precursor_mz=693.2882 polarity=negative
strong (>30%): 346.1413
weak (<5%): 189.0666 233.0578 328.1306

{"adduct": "[2M-H]-", "formula": "C17H21N3O5", "precursor_ion": "C34H41N6O10-", "fragments": "346.1413 C17H20N3O5-", "smiles": "CCn1c(=O)[nH]c2cc(C(=O)N3CC(C)OC(CO)C3)ccc2c1=O", "instrument": "Bruker timsTOF Pro 2", "collision_energy": "20/40/60 eV combined", "ccs": "257.4"}
